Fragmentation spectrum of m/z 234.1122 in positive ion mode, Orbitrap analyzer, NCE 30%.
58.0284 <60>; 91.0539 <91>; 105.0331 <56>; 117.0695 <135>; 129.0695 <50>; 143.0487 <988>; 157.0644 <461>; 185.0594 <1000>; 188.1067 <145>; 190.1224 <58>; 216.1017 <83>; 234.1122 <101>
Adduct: [M+H]+
Candidate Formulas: C13H15NO3 (-1.2 ppm), C7H16N5O2P (+3.3 ppm), C8H15F4NO2 (+4.4 ppm); 6 CHNOPSFCl formulas within 5 ppm
Formula: C13H15NO3
Smiles: CN1C(=O)CCC(C(=O)O)C1c1ccccc1
